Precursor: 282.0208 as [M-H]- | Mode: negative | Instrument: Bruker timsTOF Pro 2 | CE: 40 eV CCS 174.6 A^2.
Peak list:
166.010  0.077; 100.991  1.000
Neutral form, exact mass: 283.0279. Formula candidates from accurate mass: C8H14NO6PS (+0.5 ppm), C12H11Cl2N3O (+0.6 ppm), C9H12Cl2FN3O2 (-3.5 ppm), C6H12ClF2NO7 (+3.7 ppm), C13H11F2NS2 (-7.1 ppm); 46 CHNOPSFCl formulas within 10 ppm. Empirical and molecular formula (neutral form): C12H11Cl2N3O. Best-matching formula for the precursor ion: C12H10Cl2N3O-. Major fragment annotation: 100.991 C3H2ClN2-. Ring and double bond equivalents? 8. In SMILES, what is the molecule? O=C(Cn1cc(Cl)cn1)NCc1ccc(Cl)cc1.
